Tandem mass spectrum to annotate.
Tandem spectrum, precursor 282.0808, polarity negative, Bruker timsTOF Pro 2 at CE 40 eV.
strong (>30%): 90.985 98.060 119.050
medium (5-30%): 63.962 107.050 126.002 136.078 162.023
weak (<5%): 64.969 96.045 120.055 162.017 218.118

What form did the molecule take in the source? [M-H]-. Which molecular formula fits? C13H17NO4S. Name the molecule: N-[2-(2-hydroxyphenyl)ethyl]-1,1-dioxo-1lambda6-thiolane-3-carboxamide. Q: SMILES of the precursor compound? O=C(NCCc1ccccc1O)C1CCS(=O)(=O)C1.
